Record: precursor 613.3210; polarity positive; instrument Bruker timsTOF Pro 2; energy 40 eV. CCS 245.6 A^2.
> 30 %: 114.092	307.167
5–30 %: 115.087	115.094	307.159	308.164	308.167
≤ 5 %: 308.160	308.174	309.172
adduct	[2M+H]+
formula	C14H21F3N2O2
fragments	115.087 C5H11N2O+; 114.092 C6H12NO+
smiles	O=C(NC1CCCC(C(F)(F)F)C1)NC1CC2CCC1O2
name	3-{7-oxabicyclo[2.2.1]heptan-2-yl}-1-[3-(trifluoromethyl)cyclohexyl]urea
